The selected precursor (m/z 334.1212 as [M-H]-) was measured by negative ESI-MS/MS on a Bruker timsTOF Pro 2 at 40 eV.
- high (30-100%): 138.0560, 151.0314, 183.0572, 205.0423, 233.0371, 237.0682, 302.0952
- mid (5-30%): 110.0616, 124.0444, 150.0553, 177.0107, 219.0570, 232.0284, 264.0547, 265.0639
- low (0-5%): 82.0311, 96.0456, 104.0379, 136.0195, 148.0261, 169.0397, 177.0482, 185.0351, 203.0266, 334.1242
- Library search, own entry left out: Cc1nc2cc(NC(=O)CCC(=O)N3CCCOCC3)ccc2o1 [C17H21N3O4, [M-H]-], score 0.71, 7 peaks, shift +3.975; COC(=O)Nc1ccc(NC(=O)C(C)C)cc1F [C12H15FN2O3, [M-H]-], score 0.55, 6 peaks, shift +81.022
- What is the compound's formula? C16H18FN3O4
- Which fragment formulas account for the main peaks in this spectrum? 233.0371 C11H6FN2O3-; 205.0423 C10H6FN2O2-; 151.0314 C7H4FN2O-
- Which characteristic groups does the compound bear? amide, lactam, methoxy, carbamate, benzene ring, aryl fluoride
- Canonical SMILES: c1(NC(=O)OC)cc(NC(=O)C2CC(=O)N(C3CC3)C2)ccc1F
